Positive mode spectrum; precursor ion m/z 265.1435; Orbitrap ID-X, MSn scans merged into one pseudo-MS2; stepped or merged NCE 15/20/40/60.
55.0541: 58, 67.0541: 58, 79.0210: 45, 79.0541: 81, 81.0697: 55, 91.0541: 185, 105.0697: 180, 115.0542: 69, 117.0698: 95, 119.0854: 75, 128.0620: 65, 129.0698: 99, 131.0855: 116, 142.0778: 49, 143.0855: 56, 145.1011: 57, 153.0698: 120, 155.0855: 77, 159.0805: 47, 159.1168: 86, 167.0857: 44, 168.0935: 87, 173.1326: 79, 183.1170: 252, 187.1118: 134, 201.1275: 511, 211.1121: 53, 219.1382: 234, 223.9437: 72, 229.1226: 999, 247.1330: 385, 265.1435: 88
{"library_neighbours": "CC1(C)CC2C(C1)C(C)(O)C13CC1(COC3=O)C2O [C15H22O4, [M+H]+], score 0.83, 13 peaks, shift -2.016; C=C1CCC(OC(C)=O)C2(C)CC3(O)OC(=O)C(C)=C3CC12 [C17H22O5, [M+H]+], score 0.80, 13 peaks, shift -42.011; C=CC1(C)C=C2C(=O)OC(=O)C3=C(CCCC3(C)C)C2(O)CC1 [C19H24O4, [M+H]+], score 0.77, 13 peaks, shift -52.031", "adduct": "[M+H-H2O]+", "neutral_mass": "282.1467", "formula": "C15H22O5", "fragments": "247.1330 C15H19O3+, 229.1226 C15H17O2+, 201.1275 C14H17O+", "class": "Prenol lipids / Terpene lactones", "smiles": "C=C1C(=O)OC2C1CCC(C)C(CCC(=O)O)C2(C)O"}
